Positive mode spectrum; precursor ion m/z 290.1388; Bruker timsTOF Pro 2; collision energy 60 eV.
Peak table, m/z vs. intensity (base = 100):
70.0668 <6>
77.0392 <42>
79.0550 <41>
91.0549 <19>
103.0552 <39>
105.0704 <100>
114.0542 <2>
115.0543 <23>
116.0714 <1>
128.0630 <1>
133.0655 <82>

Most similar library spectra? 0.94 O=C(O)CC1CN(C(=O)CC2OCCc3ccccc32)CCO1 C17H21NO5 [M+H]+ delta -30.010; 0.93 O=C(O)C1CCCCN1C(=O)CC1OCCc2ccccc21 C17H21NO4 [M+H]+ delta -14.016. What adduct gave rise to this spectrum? [M+H]+. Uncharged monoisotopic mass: 289.1314. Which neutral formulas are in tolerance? C16H19NO4 (+0.4 ppm), C9H16F5N5 (-3.7 ppm), C10H20N5O3P (+4.0 ppm), C11H19F4NO3 (+4.9 ppm), C10H21F2NO6 (-7.5 ppm); 22 CHNOPSFCl formulas within 10 ppm. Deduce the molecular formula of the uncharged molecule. C16H19NO4. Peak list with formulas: 133.0655 C9H9O+; 115.0543 C9H7+; 105.0704 C8H9+; 103.0552 C8H7+; 91.0549 C7H7+; 79.0550 C6H7+; 77.0392 C6H5+; 70.0668 C4H8N+. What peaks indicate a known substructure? 91.0549 = benzyl/tropylium; 77.0392 = phenyl; 70.0668 = pyrrolinium (proline/pyrrolidine immonium). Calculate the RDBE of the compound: 8. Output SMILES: C1Cc2ccccc2C(CC(=O)N2CCCC2C(=O)O)O1. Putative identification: (2R)-1-[2-(3,4-dihydro-1H-2-benzopyran-1-yl)acetyl]pyrrolidine-2-carboxylic acid.
